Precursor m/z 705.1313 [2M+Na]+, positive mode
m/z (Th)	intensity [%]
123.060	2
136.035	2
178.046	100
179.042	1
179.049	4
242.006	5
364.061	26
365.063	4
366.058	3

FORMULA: C13H15F4NO3S
GROUPS: amide; sulfone; benzene ring; trifluoromethyl; aryl fluoride
SMILES: CC(c1ccc(F)cc1)S(=O)(=O)CC(=O)N(C)CC(F)(F)F
INSTRUMENT: Bruker timsTOF Pro 2
COLLISION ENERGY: 40 eV
CCS: 244.7
